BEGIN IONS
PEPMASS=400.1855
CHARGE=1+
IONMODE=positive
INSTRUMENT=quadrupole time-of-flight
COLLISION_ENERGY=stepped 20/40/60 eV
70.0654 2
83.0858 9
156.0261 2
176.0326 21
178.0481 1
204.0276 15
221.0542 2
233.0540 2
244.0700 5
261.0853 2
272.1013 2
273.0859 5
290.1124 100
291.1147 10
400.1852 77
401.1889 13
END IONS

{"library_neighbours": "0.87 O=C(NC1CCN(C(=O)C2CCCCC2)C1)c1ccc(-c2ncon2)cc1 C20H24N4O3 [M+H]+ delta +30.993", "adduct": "[M+H]+", "neutral_mass": "399.1770", "formula": "C19H24F3N3O3", "fragments": "290.1124 C12H15F3N3O2+; 273.0859 C12H12F3N2O2+; 244.0700 C10H9F3N3O+; 204.0276 C8H5F3NO2+; 176.0326 C7H5F3NO+; 83.0858 C6H11+", "rdbe": "8", "groups": "amide; pyridine; pyrrolidine; trifluoromethyl", "smiles": "O=C(NC1CCN(C(=O)C2CCCCC2)C1)c1ncccc1OCC(F)(F)F"}
